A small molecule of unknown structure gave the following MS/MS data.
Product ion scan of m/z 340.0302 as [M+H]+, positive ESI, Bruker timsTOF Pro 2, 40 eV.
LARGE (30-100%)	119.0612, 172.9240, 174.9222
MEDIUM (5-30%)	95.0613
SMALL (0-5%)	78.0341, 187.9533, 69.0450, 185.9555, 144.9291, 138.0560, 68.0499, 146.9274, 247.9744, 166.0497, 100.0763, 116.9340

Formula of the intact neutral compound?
C13H14BrN3O3
Proposed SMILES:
COC1CC(c2ncc[nH]2)N(C(=O)c2coc(Br)c2)C1
